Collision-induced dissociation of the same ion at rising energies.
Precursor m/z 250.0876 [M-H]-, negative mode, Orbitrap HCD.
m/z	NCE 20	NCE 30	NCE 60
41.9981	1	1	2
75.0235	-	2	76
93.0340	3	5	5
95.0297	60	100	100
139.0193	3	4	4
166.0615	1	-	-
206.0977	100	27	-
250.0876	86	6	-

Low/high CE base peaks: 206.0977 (C12H13FNO-) / 95.0297 (C6H4F-).
Question: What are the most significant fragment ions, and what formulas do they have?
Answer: 206.0977 C12H13FNO-; 95.0297 C6H4F-; 75.0235 C6H3-
Question: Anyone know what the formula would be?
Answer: C13H14FNO3
Question: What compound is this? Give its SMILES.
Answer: O=C(O)C1CCCN(C(=O)c2ccccc2F)C1
